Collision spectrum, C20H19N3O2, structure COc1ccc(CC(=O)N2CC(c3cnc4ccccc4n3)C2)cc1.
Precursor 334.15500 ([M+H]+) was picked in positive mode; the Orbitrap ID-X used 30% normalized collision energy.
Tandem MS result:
157.07616	100	C10H9N2+
121.06487	25	C8H9O+
186.10280	12	C11H12N3+
187.08682	11
169.07626	9	C11H9N2+
150.09149	2	C9H12NO+
